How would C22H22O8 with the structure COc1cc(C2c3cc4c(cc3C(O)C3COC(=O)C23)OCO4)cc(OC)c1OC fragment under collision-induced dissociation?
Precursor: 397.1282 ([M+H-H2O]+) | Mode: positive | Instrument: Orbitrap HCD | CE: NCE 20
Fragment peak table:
397.1276 999 C22H21O7+
379.1169 96 C22H19O6+
351.1220 112 C21H19O5+
321.1101 53 C20H17O4+
313.1066 465 C18H17O5+
306.0896 63 C19H14O4+
229.0493 160 C13H9O4+
185.0592 48 C12H9O2+
